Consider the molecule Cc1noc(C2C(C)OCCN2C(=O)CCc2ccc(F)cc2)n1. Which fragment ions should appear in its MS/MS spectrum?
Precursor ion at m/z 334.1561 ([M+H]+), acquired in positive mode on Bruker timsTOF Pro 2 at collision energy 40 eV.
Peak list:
30-100%: 100.077 [C5H10NO+] 123.061 [C8H8F+] 109.046 [C7H6F+]
5-30%: 103.055
0-5%: 82.066 [C5H8N+]
